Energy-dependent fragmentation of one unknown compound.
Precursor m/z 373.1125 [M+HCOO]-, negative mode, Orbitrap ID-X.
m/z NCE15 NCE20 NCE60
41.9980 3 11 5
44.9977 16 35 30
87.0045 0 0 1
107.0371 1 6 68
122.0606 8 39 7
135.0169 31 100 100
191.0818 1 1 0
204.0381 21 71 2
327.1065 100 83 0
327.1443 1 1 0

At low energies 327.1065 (C14H14F3N4O2-) dominates the spectrum; 135.0169 (C4H2F3N2-) does so at high energies.
1. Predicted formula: C14H15F3N4O2
2. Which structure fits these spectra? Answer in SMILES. COc1cccc(NC(=O)NCCn2ccc(C(F)(F)F)n2)c1
